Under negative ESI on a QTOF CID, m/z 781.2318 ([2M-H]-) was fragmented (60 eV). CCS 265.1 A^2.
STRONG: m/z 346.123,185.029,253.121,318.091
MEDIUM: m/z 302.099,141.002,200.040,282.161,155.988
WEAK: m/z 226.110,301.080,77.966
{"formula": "C18H21N3O5S", "smiles": "CCOc1ccc(S(=O)(=O)N2CC=C(c3ccnn3C)CC2)cc1C(=O)O"}
